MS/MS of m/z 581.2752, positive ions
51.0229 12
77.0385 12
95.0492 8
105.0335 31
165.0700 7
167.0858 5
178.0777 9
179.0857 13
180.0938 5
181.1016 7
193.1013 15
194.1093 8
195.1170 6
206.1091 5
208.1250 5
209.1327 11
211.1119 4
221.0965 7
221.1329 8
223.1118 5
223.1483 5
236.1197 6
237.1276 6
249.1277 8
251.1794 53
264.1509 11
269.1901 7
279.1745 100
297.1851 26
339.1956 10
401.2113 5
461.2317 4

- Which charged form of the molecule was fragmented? [M+H]+
- Which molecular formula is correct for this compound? C33H40O9
- Which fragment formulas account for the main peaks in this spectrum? 339.1956 C22H27O3+, 105.0335 C7H5O+, 95.0492 C6H7O+, 77.0385 C6H5+, 51.0229 C4H3+
- Structurally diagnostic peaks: 105.0335 = benzoyl, 77.0385 = phenyl
- Degrees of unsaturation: 14
- SMILES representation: CC(=O)OCC1=CCC2C(C=C(C)C(=O)C3(OC(C)=O)CC(C)C(OC(=O)c4ccccc4)C3C1OC(C)=O)C2(C)C
- Structure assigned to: Euphorbia factor L7b
- Which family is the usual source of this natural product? Euphorbiaceae
- Which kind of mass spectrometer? Orbitrap ID-X, MSn scans merged into one pseudo-MS2
- Energy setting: NCE 15/20/40/60 merged
